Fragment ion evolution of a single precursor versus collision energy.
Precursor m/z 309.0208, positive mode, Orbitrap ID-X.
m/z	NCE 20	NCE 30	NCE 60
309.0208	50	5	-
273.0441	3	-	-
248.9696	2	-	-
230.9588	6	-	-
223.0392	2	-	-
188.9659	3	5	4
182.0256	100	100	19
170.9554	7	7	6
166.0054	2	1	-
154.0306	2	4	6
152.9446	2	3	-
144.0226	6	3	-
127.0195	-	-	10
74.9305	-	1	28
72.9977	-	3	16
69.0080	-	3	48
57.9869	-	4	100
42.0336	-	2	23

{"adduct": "[M+H]+", "formula": "C12H9ClN4O2S", "smiles": "c1(COc2ccccc2Cl)nn2c(=O)c(C)nnc2s1"}
